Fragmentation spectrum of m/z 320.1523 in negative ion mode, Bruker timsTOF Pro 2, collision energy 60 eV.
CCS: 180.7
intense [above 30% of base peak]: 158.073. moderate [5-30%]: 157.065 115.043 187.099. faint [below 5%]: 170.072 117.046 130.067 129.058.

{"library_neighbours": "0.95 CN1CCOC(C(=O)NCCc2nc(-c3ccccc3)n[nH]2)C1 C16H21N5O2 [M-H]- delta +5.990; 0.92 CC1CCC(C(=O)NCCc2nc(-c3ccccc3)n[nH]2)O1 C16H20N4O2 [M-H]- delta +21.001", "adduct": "[M-H]-", "neutral_mass": "321.1590", "formula": "C18H19N5O", "smiles": "Cc1ccc(CC(=O)NCCc2nc(-c3ccccc3)n[nH]2)cn1"}
